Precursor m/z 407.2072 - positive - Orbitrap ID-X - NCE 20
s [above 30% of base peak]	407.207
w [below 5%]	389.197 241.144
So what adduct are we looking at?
[M+H]+
What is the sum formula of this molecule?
C23H26N4O3
Substructure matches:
amide, methoxy, benzene ring, pyrrolidine, imidazole
SMILES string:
COc1ccccc1OCC(=O)N1CC2CN(c3nc4ccccc4n3C)CC2C1
